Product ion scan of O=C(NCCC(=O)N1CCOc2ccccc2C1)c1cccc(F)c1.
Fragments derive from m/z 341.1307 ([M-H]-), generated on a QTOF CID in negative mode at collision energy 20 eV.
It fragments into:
[96.046, 8] [C5H6NO-]
[138.036, 42] [C7H5FNO-]
[235.089, 100] [C12H12FN2O2-]
